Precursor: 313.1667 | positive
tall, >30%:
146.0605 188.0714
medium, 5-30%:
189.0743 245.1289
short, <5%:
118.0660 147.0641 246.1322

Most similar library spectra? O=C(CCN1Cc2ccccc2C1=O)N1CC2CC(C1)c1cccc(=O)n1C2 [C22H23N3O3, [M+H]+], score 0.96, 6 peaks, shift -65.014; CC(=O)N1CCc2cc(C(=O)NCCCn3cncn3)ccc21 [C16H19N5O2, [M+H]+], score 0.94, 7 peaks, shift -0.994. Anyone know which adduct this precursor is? [M+H]+. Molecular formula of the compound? C17H20N4O2. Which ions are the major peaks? 245.1289 C14H17N2O2+; 188.0714 C11H10NO2+; 146.0605 C9H8NO+. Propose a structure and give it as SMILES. CC(=O)N1CCc2cc(C(=O)NCCCn3ccnc3)ccc21. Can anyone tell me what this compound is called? 1-acetyl-N-[3-(1H-imidazol-1-yl)propyl]-2,3-dihydro-1H-indole-5-carboxamide. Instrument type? Bruker timsTOF Pro 2. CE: 40 eV. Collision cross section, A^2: 183.5.
